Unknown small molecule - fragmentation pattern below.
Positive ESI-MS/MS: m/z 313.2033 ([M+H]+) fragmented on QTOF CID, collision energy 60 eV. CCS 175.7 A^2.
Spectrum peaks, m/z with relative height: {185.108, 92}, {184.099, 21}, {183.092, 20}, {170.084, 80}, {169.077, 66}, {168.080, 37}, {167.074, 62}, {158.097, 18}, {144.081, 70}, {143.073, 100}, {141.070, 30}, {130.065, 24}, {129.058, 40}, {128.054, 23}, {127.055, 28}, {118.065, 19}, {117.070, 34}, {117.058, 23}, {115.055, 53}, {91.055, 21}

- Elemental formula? C18H24N4O
- Proposed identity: 3-cyclobutyl-1-{[2-(3,5-dimethyl-1H-pyrazol-1-yl)phenyl]methyl}-3-methylurea
- What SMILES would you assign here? Cc1cc(C)n(-c2ccccc2CNC(=O)N(C)C2CCC2)n1
